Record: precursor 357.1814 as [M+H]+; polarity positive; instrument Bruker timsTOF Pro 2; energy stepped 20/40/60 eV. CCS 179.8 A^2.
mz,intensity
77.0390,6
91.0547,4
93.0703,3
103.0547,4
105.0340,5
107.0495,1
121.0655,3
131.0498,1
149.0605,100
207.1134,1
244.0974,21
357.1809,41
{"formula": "C20H24N2O4", "smiles": "N1(Cc2cccc3c2OCCO3)CC(OC)CC1COc1cccnc1"}
